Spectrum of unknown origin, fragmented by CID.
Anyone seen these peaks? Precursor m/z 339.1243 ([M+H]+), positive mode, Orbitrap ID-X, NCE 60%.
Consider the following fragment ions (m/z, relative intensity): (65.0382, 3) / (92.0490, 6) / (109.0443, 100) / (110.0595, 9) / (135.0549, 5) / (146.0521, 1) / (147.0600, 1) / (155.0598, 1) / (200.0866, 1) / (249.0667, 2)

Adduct [M+H]+ -> M = 339.1243 - 1.0073 = 338.1170 Da
Accurate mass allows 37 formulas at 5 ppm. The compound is C18H15FN4O2 (-2.6 ppm, 13 rings plus double bonds).
Annotated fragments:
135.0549 C7H7N2O+, loss of C11H9FN2O
109.0443 C7H6F+, loss of C11H10N4O2; fluorobenzyl
92.0490 C6H6N+, loss of C12H10FN3O2
Cleaved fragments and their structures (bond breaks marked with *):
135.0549 *C(=O)Nc1cccc(C)n1
109.0443 *Cc1cccc(F)c1
92.0490 *c1cccc(C)n1
The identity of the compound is n1c(C(=O)Nc2cccc(C)n2)ccc(=O)n1Cc1cccc(F)c1, formula C18H15FN4O2.
